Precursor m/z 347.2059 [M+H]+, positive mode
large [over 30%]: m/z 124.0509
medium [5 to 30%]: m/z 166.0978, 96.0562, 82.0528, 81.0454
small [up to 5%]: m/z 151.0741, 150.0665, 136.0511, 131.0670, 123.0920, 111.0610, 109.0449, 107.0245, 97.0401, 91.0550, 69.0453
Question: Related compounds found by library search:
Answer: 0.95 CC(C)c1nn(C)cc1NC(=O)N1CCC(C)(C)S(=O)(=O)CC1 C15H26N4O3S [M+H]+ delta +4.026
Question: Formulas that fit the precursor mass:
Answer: C16H25F3N4O (+1.7 ppm), C15H30ClF3N2O (-3.6 ppm), C19H24F2N4 (+5.0 ppm), C15H27FN4O4 (-8.7 ppm); 30 CHNOPSFCl formulas within 10 ppm
Question: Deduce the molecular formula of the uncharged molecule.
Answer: C16H25F3N4O
Question: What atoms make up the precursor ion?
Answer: C16H26F3N4O+
Question: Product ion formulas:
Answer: 166.0978 C8H12N3O+; 150.0665 C7H8N3O+; 124.0509 C5H6N3O+; 111.0610 C7H8F+; 97.0401 C4H5N2O+; 96.0562 C4H6N3+; 82.0528 C4H6N2+; 69.0453 C3H5N2+
Question: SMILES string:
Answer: c1(NC(=O)N(C)C2CCCCC2C(F)(F)F)cn(C)nc1C(C)C
Question: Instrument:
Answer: Bruker timsTOF Pro 2
Question: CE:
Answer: 60 eV
Question: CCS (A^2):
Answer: 186.0
